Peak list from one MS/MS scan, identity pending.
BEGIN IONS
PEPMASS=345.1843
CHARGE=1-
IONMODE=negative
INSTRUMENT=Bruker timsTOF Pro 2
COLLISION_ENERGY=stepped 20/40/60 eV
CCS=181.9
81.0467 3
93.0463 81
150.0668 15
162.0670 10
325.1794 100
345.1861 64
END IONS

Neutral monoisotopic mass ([M-H]-): 345.1843 + 1.0073 = 346.1916 Da
38 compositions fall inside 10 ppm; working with C17H23FN6O (-0.5 ppm; RDBE 9).
Reading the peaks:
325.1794 C17H21N6O-, loss of hydrogen fluoride (FH)
162.0670 C8H8N3O-, loss of C9H14FN3
150.0668 C7H8N3O-, loss of C10H14FN3
93.0463 C5H5N2-, loss of C12H17FN4O
These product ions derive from CN(CC1CC(F)CN1Cc1nccn1C)C(=O)Nc1cccnc1, molecular formula C17H23FN6O.
